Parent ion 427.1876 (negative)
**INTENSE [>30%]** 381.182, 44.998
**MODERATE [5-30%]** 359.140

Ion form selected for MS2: [M+HCOO]-. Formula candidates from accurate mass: C22H26N2O4 (+0.4 ppm), C15H32ClN4O3P (-1.7 ppm), C18H30F3O3P (+2.4 ppm), C23H22N6 (-3.1 ppm), C23H27FN2S (+3.9 ppm); 36 CHNOPSFCl formulas within 5 ppm. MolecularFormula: C22H26N2O4. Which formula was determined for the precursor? C23H27N2O6-. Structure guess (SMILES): C1CCC(=O)N(c2ccc(NC(=O)Cc3ccc(OCC)cc3)cc2OC)C1. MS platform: Orbitrap ID-X. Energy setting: NCE 15.
